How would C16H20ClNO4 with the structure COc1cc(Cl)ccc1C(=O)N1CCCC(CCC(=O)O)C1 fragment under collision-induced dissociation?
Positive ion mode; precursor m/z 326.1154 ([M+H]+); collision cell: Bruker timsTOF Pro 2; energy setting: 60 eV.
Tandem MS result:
77.039 9
97.992 7
111.000 64
125.987 88
138.995 7
153.982 17
169.006 100
Collision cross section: 172.6
